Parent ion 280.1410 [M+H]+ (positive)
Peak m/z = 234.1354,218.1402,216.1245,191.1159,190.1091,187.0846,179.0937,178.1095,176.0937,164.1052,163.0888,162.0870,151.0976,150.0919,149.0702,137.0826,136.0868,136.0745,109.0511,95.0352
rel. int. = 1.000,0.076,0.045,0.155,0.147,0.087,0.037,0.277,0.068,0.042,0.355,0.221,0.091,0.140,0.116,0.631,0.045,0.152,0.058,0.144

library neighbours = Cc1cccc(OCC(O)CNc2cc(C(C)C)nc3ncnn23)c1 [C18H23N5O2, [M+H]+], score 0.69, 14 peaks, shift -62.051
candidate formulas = C9H18FN5O4 (-2.0 ppm), C12H17N5O3 (+2.1 ppm), C12H17F4N3 (-7.7 ppm); 13 CHNOPSFCl formulas within 10 ppm
formula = C12H17N5O3
groups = carboxylic acid; alcohol; pyrimidine
smiles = C(CC)c1cc(NCC(C)(O)C(=O)O)n2ncnc2n1
name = 2-hydroxy-2-methyl-3-({5-propyl-[1,2,4]triazolo[1,5-a]pyrimidin-7-yl}amino)propanoic acid
instrument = Bruker timsTOF Pro 2
collision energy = 40 eV
ccs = 165.7
